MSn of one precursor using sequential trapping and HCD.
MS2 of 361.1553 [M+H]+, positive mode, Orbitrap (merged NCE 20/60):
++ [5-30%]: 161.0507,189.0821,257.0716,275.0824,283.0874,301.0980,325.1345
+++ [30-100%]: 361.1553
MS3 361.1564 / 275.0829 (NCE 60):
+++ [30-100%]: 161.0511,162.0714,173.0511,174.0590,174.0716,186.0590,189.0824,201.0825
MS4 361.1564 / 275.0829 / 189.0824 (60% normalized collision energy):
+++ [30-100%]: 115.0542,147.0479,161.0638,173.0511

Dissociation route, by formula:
C19H22FN2O4+, minus C5H10O gives C14H12FN2O3+
Candidate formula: C19H21FN2O4. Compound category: Quinolines and derivatives / Quinoline carboxylic acids. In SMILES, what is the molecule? CC1CCc2c(N3CCC(O)CC3)c(F)cc3c(=O)c(C(=O)O)cn1c23. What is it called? nadifloxacin.
